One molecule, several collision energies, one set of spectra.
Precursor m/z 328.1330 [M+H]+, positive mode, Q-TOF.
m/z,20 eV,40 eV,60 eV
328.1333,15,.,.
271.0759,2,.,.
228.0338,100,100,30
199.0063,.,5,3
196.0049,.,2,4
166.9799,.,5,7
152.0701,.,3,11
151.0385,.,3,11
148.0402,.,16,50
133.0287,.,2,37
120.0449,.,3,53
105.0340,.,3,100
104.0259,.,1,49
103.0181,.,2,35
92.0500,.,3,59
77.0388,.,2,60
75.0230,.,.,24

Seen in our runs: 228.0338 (C9H10NO4S+) tops the low-energy scan, 105.0340 (C7H5O+) tops the high-energy scan.
fragments	228.0338 C9H10NO4S+; 148.0402 C8H6NO2+; 133.0287 C8H5O2+; 120.0449 C7H6NO+; 105.0340 C7H5O+; 103.0181 C7H3O+; 92.0500 C6H6N+; 77.0388 C6H5+
formula	C14H21N3O4S
smiles	CNS(=O)(=O)c1cc(C(=O)N2CCNC(C)C2)ccc1OC
